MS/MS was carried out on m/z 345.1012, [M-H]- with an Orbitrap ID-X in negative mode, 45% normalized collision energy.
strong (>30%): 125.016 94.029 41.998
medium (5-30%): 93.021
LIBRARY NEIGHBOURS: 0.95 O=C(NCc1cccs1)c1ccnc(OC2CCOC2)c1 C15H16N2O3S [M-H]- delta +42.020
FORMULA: C18H19ClN2O3
PRECURSOR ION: C18H18ClN2O3-
GROUPS: amide; benzene ring; pyridine; aryl chloride
SMILES: O=C(NCCc1ccc(Cl)cc1)c1ccnc(OC2CCOC2)c1
